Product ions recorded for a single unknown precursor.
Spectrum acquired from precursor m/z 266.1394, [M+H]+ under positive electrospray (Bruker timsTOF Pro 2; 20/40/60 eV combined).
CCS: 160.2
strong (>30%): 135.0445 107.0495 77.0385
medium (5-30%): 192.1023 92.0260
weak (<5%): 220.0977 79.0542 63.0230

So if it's [M+H]+, the molecule itself is 266.1394 - 1.0073 = 265.1321 Da.
Tolerance 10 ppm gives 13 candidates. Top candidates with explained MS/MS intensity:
C15H15N5 -2.3 ppm, 20%
C14H19NO4 +2.7 ppm, 100%
C12H16FN5O -6.7 ppm, 47%
C7H16FN7O3 +8.5 ppm, 66%
Final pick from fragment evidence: C14H19NO4, at +2.7 ppm, RDBE 6.
Peak-by-peak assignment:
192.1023 C11H14NO2+, loss of C3H6O2
135.0445 C8H7O2+, loss of C6H13NO2; methylenedioxybenzyl or methoxybenzoyl
107.0495 C7H7O+, loss of C7H13NO3
92.0260 C6H4O+, loss of C8H16NO3
77.0385 C6H5+, loss of C8H15NO4; phenyl
Structural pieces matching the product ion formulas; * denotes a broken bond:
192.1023 *C(C)N(C)C(=O)c1cccc(OC)c1
135.0445 *C(=O)c1cccc(OC)c1
107.0495 *c1cccc(OC)c1
92.0260 *Oc1cccc(*)c1
Best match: CCOC(=O)C(C)N(C)C(=O)c1cccc(OC)c1 [C14H19NO4]
